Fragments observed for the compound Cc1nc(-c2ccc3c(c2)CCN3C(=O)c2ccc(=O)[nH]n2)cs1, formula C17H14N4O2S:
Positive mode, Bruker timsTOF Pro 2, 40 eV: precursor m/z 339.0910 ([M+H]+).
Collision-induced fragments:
BEGIN PEAKS
216.0722 / 100.0 = C12H12N2S+
215.0644 / 21.2 = C12H11N2S+
123.0199 / 16.7 = C5H3N2O2+
175.0458 / 12.7 = C10H9NS+
218.0761 / 10.5
95.0246 / 8.1 = C4H3N2O+
174.0377 / 5.9 = C10H8NS+
243.0597 / 2.9 = C13H11N2OS+
END PEAKS
Collision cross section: 187.1
